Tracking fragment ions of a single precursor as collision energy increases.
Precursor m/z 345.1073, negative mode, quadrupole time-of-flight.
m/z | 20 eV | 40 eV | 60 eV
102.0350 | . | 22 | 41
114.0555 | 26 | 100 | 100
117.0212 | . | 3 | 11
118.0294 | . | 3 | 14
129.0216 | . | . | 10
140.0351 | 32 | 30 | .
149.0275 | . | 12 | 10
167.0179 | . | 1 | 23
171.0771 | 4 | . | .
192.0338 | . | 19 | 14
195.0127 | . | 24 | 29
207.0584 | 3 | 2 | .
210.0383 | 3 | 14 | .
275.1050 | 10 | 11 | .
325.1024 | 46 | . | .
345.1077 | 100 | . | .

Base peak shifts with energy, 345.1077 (C15H16F3N2O4-) first, then 114.0555 (C5H8NO2-) at the top of the ramp.
- Ionized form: [M-H]-
- MS2 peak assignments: 325.1024 C15H15F2N2O4-, 275.1050 C14H15N2O4-, 210.0383 C7H7F3NO3-, 140.0351 C6H6NO3-, 114.0555 C5H8NO2-
- Best-fit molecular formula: C15H17F3N2O4
- SMILES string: N(C(=O)NC(c1ccc(OC)cc1)C(F)(F)F)C1CC(C(=O)O)C1
- Identify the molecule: 3-({[2,2,2-trifluoro-1-(4-methoxyphenyl)ethyl]carbamoyl}amino)cyclobutane-1-carboxylic acid
